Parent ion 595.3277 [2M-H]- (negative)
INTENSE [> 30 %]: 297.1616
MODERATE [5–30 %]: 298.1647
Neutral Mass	298.1681
Formula	C18H22N2O2
Fragments	297.1616 C18H21N2O2-
Instrument	Bruker timsTOF Pro 2
Collision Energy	40 eV
Ccs	253.0
